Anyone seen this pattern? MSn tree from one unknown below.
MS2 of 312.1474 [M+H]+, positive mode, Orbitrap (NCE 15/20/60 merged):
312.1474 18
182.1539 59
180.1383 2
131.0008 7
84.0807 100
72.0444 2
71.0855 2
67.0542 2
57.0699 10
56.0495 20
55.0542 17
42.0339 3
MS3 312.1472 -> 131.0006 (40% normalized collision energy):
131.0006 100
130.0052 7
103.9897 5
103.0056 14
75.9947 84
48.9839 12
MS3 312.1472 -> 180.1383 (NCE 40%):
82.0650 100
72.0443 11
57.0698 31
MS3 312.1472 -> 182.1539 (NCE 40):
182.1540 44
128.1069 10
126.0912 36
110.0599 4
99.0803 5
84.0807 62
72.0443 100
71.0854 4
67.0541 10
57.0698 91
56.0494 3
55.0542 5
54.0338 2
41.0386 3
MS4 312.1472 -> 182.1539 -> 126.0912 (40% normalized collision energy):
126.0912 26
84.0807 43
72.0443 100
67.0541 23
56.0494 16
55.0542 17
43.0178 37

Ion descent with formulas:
C15H23ClN3O2+ -(C11H19NO)-> C4H4ClN2O+
C15H23ClN3O2+ -(C4H5ClN2O)-> C11H18NO+
C15H23ClN3O2+ -(C4H3ClN2O)-> C11H20NO+ -(C4H8)-> C7H12NO+
Q: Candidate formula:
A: C15H22ClN3O2
Q: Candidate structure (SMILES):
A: CC(C)(C)CC(=O)N1CCC(Oc2ncc(Cl)cn2)CC1
